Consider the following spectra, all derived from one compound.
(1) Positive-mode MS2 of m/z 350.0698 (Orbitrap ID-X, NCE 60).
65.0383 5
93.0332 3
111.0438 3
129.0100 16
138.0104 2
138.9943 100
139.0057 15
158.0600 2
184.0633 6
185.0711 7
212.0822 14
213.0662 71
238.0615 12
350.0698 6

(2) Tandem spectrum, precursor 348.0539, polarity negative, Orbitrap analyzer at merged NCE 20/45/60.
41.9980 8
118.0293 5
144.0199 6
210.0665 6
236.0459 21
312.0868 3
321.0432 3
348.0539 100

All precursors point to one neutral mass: 349.0625 from 350.0698 as [M+H]+, 349.0612 from 348.0539 as [M-H]-.
{"formula": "C19H12ClN3O2", "fragments": "from the [M-H]- precursor, 236.0459 C13H6N3O2-; 210.0665 C12H8N3O-; 118.0293 C7H4NO-; 41.9980 CNO-", "smiles": "O=C(Nc1cncc(-c2nc3ccccc3o2)c1)c1cccc(Cl)c1"}
